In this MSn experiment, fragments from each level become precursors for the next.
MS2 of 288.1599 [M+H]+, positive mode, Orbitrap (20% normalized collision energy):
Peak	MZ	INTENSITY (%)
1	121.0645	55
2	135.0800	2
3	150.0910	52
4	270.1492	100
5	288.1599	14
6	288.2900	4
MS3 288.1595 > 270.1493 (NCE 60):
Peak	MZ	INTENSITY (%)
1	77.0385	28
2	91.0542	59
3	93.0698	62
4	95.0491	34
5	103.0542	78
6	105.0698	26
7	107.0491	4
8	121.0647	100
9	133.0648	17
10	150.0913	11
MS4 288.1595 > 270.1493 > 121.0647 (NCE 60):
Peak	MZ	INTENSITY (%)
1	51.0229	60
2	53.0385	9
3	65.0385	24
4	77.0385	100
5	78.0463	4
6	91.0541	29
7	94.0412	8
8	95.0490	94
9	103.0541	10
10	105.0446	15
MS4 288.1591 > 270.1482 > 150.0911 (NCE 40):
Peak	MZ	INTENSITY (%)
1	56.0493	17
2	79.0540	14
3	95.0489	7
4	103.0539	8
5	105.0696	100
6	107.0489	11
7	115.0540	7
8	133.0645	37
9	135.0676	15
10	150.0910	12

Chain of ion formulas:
C17H22NO3+ -(H2O)-> C17H20NO2+ -(C9H11NO)-> C8H9O+
C17H22NO3+ -(H2O)-> C17H20NO2+ -(C8H8O)-> C9H12NO+
Formula	C17H21NO3
Smiles	CC(NCCc1ccc(O)cc1)C(O)c1ccc(O)cc1
Name	ritodrine
